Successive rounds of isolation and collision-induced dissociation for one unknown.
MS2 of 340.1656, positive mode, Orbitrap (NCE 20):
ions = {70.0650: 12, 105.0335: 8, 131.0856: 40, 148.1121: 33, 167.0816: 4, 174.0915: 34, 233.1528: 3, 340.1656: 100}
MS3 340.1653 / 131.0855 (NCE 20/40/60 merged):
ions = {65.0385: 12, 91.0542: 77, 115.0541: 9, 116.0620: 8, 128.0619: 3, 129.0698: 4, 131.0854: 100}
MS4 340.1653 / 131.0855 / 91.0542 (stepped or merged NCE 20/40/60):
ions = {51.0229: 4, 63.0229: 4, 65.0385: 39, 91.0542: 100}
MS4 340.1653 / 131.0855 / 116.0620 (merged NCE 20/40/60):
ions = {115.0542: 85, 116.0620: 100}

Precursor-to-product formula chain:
C19H22N3O3+, minus C9H11N3O3 gives C10H11+, minus C3H4 gives C7H7+
C19H22N3O3+, minus C9H11N3O3 gives C10H11+, minus CH3 gives C9H8+
ADDUCT: [M+H]+
FORMULA: C19H21N3O3
SMILES: NC(=O)COc1ccc(NC(=O)N2CCCC2c2ccccc2)cc1
